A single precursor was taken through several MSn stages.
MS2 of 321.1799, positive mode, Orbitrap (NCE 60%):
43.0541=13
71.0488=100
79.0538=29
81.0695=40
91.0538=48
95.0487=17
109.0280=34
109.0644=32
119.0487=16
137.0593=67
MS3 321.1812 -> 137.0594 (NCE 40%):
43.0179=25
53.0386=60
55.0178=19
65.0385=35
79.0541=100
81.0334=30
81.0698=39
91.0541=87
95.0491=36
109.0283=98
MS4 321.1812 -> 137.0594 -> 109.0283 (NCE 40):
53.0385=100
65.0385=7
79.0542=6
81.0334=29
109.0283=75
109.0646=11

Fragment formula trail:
C17H25N2O4+ -(C9H16N2O2)-> C8H9O2+ -(C2H4)-> C6H5O2+
- Adduct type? [M+H]+
- Predicted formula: C17H24N2O4
- Putative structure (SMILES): CC(C)c1ccoc1C(=O)N1CCN(C(=O)C2CCCO2)CC1
